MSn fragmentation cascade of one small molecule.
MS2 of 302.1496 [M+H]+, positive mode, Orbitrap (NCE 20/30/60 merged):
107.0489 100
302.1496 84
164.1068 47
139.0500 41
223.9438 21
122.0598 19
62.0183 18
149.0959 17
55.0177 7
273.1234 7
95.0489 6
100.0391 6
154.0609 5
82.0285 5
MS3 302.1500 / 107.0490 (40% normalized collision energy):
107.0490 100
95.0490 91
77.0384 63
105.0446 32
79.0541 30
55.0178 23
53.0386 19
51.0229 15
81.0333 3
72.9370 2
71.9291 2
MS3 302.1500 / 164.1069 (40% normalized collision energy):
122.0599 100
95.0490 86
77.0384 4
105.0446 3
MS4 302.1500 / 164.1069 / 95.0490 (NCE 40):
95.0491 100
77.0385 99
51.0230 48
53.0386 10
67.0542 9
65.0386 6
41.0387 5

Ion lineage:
C16H20N3O3+, minus C9H13N3O2 gives C7H7O+
C16H20N3O3+, minus C6H6N2O2 gives C10H14NO+, minus C4H7N gives C6H7O+
FORMULA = C16H19N3O3
NAME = 2-METHOXY-N-[(4-PROPOXYPHENYL)METHYL]PYRIMIDINE-5-CARBOXAMIDE
SMILES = CCCOc1ccc(CNC(=O)c2cnc(OC)nc2)cc1
